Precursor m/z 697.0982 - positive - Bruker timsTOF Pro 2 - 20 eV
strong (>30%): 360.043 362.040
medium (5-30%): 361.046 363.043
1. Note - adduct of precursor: [2M+Na]+
2. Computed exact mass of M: 337.0539
3. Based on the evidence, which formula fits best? C16H16ClNO3S
